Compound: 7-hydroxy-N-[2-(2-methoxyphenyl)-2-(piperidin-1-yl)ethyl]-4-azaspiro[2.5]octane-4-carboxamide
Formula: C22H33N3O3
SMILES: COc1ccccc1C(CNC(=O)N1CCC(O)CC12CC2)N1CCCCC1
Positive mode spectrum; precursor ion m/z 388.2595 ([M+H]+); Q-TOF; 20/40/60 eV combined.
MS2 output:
S over 30%:
303.1714 388.2610
M 5 to 30%:
77.0395 91.0551 93.0707 109.0655 110.0613 110.0973 128.1079 136.0766 150.0920 154.0871
CCS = 197.7
